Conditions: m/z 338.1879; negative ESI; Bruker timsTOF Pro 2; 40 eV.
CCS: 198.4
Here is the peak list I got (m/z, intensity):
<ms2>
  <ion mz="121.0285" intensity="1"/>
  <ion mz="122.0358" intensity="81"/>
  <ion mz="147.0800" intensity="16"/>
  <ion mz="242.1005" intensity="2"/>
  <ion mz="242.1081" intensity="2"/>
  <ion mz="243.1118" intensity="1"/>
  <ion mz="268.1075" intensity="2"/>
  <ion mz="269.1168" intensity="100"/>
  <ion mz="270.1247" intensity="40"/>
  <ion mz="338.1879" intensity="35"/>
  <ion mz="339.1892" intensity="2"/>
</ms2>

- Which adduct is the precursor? [M-H]-
- Formula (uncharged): C20H25N3O2
- Report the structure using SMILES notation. Cc1c(NC(=O)c2cccc(C3CCOC3)c2)cnn1C1CCCC1
